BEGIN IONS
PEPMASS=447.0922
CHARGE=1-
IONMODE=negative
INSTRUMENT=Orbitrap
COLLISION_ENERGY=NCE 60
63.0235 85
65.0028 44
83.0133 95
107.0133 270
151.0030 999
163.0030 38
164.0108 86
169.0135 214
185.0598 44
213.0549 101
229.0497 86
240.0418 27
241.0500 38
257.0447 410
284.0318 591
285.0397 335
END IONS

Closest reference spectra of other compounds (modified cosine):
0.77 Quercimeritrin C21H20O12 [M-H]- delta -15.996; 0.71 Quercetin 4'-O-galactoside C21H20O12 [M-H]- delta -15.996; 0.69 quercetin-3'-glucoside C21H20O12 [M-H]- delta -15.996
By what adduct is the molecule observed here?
[M-H]-
Provide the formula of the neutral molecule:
C21H20O11
Product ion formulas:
285.0397 C15H9O6-; 284.0318 C15H8O6-; 257.0447 C14H9O5-; 151.0030 C7H3O4-; 107.0133 C6H3O2-
Which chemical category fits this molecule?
Phenylpropanoids and polyketides > Flavonoids > Flavonoid glycosides
npclassifier:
Shikimates and Phenylpropanoids > Flavonoids
Q: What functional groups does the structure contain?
phenol; alcohol; glycoside; benzene ring
Translate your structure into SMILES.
O=c1c(O)c(-c2ccc(O)cc2)oc2cc(OC3OC(CO)C(O)C(O)C3O)cc(O)c12
Organisms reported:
Sedum sarmentosum, Maclura pomifera, among others
